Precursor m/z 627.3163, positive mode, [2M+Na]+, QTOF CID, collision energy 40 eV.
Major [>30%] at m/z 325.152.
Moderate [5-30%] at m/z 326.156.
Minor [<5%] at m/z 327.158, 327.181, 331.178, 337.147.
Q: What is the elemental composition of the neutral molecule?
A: C17H22N2O3
Q: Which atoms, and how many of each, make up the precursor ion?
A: C34H44N4NaO6+
Q: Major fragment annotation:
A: 325.152 C17H22N2NaO3+
